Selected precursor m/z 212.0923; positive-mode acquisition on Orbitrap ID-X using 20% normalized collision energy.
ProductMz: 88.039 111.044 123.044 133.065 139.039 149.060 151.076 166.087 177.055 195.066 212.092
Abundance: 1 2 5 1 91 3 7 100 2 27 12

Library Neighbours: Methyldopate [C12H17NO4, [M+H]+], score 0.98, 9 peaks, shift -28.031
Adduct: [M+H]+
Formula: C10H13NO4
Neutral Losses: H3N (ammonia) to 195.066; CH2O2 (formic acid (or H2O + CO)) to 166.087
Class: Phenylpropanoids and polyketides > Phenylpropanoic acids
Smiles: CC(N)(Cc1ccc(O)c(O)c1)C(=O)O
Name: methyldopa
